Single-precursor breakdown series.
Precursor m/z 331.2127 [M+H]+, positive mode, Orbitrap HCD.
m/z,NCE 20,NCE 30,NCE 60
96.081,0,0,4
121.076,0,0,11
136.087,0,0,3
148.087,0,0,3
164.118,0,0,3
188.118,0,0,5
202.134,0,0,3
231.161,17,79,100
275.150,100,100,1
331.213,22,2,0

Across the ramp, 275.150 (C14H19N4O2+) is the base peak at the low end and 231.161 (C13H19N4+) at the high end.
Molecular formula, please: C18H26N4O2. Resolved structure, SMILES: CC(C)(C)OC(=O)N1CC2CN(c3cc4c(nn3)CCC4)CC2C1.
